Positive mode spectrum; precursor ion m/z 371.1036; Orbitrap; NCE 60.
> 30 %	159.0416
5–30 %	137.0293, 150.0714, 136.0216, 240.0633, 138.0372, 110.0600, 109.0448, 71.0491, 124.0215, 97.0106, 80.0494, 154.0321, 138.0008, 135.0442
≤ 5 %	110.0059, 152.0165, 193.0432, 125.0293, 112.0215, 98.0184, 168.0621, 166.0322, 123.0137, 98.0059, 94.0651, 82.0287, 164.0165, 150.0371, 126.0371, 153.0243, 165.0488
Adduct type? [M+H]+. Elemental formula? C17H17F3N2O2S. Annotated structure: CN(Cc1ccccc1C(F)(F)F)C(=O)c1cnc(C2CCCO2)s1.
